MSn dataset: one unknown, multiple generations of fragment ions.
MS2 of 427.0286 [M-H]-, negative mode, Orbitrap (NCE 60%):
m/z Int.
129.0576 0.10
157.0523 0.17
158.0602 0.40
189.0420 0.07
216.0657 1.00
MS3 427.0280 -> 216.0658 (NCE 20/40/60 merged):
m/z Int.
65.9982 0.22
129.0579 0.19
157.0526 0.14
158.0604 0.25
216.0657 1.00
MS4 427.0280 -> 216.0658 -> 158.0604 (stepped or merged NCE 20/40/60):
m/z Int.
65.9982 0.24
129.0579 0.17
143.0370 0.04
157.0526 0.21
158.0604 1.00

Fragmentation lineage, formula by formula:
C20H16BrN2O4- -(C8H6BrNO)-> C12H10NO3- -(C2H2O2)-> C10H8NO-
1. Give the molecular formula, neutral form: C20H17BrN2O4
2. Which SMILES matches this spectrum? COC(=O)c1cc(OCC(=O)Nc2ccc(Br)cc2)c2cc(C)ccc2n1
